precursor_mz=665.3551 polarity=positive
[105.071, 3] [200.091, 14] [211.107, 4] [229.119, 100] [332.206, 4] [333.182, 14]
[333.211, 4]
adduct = [2M+H]+
formula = C18H24N2O4
fragments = 333.182 C18H25N2O4+, 229.119 C10H17N2O4+, 200.091 C9H14NO4+
smiles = CC(c1ccccc1)N1CC(C(=O)N2CC(O)CC2CO)CC1=O
instrument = Bruker timsTOF Pro 2
collision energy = 40 eV
ccs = 255.6
